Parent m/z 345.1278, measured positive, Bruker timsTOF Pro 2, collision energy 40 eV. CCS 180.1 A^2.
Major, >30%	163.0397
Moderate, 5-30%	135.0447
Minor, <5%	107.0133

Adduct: [M+H]+. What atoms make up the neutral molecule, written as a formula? C18H20N2O3S. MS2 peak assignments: 163.0397 C9H7O3+; 135.0447 C8H7O2+; 107.0133 C6H3O2+. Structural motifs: amide, benzene ring, piperidine, thiazole. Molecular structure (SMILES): c1(C(=O)N2CCCCC2c2nc(C)cs2)ccc2c(c1)OCCO2.
